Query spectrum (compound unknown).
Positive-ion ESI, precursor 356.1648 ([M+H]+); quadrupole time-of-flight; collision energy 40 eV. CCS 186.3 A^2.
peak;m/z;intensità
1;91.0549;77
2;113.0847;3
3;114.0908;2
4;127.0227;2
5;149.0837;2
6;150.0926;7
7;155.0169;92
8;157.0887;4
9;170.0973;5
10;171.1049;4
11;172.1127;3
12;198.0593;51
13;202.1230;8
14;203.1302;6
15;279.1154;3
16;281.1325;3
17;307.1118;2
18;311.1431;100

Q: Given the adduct [M+H]+, what is the neutral mass? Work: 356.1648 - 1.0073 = 355.1575 Da.
Of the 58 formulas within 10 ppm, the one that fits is C16H25N3O4S (+2.7 ppm, RDBE 6).
MS2 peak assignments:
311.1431 C15H23N2O3S+, loss of formamide (or NH3 + CO) (CH3NO)
281.1325 C14H21N2O2S+, loss of C2H5NO2
202.1230 C13H16NO+, loss of C3H10N2O3S
198.0593 C9H12NO2S+, loss of C7H14N2O2
155.0169 C7H7O2S+, loss of C9H19N3O2
91.0549 C7H7+, loss of C9H19N3O4S; benzyl/tropylium
ID: COCC1(C(N)=O)CCCN1Cc1cccc(S(=O)(=O)N(C)C)c1  FORMULA: C16H25N3O4S
